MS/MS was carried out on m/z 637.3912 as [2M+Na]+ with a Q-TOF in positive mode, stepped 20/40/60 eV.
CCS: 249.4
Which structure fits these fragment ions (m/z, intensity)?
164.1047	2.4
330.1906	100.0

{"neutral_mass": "307.2008", "formula": "C15H25N5O2", "precursor_ion": "C30H50N10NaO4+", "smiles": "CCn1nc(C)c(CNC(=O)N2CCCC2C2CCCO2)n1"}
